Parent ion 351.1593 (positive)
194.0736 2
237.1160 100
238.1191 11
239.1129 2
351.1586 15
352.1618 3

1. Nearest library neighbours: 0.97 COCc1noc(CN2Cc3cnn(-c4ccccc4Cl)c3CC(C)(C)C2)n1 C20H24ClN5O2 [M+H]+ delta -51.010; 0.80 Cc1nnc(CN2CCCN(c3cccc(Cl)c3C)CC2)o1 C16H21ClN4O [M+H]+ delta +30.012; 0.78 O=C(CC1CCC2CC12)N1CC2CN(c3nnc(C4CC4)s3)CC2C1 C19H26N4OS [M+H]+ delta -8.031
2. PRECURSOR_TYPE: [M+H]+
3. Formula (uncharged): C17H23ClN4O2
4. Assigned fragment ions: 237.1160 C13H18ClN2+
5. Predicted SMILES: C1CN(Cc2nc(COC)no2)CCN1CCc1ccc(Cl)cc1
6. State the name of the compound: 1-[2-(4-chlorophenyl)ethyl]-4-{[3-(methoxymethyl)-1,2,4-oxadiazol-5-yl]methyl}piperazine
7. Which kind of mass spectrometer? Bruker timsTOF Pro 2
8. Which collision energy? 20 eV
9. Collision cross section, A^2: 181.0
